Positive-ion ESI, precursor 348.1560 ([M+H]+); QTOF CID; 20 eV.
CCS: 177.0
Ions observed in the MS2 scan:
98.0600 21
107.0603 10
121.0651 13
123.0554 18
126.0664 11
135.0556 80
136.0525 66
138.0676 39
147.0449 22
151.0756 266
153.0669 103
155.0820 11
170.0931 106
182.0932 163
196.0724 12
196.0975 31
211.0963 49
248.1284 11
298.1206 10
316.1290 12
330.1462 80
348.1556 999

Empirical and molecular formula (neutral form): C17H21N3O5
Predicted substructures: amide, methoxy, benzene ring, pyrazole
Best-matching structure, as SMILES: COc1cc(C)ccc1OCC(=O)NC1COCC1Oc1cn[nH]c1
Structure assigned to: 2-(2-methoxy-4-methylphenoxy)-N-[(3S,4S)-4-(1H-pyrazol-4-yloxy)oxolan-3-yl]acetamide
